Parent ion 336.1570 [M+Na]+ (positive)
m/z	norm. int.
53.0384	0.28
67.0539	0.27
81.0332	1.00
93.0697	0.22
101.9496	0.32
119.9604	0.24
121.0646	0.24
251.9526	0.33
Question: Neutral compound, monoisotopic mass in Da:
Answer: 313.1678
Question: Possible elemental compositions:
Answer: C19H23NO3 (0.0 ppm), C12H23N7OS (-2.2 ppm), C12H29ClN3O2P (-2.6 ppm), C13H29Cl2N3O (-3.2 ppm), C16H24FNO4 (-3.7 ppm); 15 CHNOPSFCl formulas within 5 ppm
Question: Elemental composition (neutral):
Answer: C19H23NO3
Question: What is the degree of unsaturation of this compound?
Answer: 9
Question: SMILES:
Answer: C(COc1ccccc1)Oc1ccccc1C(=O)N(CC)CC
Question: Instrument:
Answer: Orbitrap ID-X
Question: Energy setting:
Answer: 60% (normalized)
